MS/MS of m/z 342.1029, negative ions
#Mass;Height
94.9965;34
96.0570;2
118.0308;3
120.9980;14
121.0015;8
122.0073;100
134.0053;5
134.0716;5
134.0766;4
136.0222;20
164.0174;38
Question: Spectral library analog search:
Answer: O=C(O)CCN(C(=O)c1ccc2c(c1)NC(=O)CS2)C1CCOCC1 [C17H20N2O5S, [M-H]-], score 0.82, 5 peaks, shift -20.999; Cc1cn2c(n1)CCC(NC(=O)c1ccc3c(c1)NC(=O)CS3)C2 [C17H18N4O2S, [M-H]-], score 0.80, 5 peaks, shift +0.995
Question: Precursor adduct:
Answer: [M-H]-
Question: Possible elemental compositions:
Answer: C16H17N5O2S (-0.3 ppm), C13H23F2NO3S2 (+4.2 ppm), C10H19ClF5N3O2 (+4.6 ppm), C12H25NO6S2 (-6.3 ppm); 66 CHNOPSFCl formulas within 10 ppm
Question: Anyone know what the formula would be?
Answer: C16H17N5O2S
Question: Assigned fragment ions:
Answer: 164.0174 C8H6NOS-, 136.0222 C7H6NS-, 134.0716 C7H8N3-, 134.0053 C7H4NS-, 122.0073 C6H4NS-, 120.9980 C6H3NS-, 118.0308 C7H4NO-
Question: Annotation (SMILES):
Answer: Cc1nnc2n1CC(NC(=O)c1ccc3c(c1)NC(=O)CS3)CC2
Question: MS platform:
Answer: Bruker timsTOF Pro 2
Question: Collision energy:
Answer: 60 eV
Question: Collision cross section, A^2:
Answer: 188.2
